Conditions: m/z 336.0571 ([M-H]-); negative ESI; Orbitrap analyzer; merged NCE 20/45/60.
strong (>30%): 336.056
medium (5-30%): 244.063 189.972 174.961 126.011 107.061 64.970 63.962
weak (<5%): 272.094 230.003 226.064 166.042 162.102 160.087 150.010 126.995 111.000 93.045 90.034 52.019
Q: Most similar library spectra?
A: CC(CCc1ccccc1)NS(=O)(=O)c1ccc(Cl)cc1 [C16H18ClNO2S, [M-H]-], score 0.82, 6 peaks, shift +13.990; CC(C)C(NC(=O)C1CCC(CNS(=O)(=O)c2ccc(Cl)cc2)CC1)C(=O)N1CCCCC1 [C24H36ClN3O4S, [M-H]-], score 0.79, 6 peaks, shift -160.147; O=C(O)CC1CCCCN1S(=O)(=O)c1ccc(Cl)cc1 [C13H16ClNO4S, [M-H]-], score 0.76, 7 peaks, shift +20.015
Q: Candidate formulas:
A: C13H18ClFNO4P (-0.7 ppm), C12H14ClF2N3O4 (+0.8 ppm), C15H16ClN3O2S (-2.4 ppm); 48 CHNOPSFCl formulas within 5 ppm
Q: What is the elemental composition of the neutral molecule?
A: C15H16ClN3O2S
Q: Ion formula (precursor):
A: C15H15ClN3O2S-
Q: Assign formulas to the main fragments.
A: 189.972 C6H5ClNO2S-; 160.087 C9H10N3-; 107.061 C6H7N2-; 64.970 HO2S-; 63.962 O2S-
Q: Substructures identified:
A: sulfonamide, benzene ring, pyridine, pyrrolidine, aryl chloride
Q: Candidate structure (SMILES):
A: O=S(=O)(NC1CCN(c2ccccn2)C1)c1cccc(Cl)c1
